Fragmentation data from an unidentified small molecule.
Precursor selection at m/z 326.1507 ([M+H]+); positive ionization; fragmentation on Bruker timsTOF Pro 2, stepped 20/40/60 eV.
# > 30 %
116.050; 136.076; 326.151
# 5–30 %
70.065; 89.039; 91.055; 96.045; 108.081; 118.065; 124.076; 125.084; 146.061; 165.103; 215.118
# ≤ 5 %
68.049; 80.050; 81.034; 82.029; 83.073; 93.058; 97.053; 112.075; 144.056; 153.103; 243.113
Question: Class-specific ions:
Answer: 91.055 = benzyl/tropylium; 70.065 = pyrrolinium (proline/pyrrolidine immonium)
Question: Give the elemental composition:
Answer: C18H19N3O3
Question: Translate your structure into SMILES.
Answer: Cc1cc(C2CCCN2C(=O)COc2ccc(CC#N)cc2)on1
